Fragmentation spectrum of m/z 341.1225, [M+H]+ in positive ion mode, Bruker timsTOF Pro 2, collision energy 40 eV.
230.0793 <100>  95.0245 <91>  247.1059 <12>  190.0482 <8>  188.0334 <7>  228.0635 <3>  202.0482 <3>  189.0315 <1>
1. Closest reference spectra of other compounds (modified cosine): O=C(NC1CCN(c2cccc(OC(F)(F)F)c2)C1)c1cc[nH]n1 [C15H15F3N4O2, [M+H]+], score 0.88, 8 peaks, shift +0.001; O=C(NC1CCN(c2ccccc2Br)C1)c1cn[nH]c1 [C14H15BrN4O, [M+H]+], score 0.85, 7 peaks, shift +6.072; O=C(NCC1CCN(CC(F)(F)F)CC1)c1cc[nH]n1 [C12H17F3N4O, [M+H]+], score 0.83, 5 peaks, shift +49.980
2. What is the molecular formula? C15H15F3N4O2
3. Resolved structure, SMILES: O=C(NC1CCN(c2cccc(OC(F)(F)F)c2)C1)c1cn[nH]c1
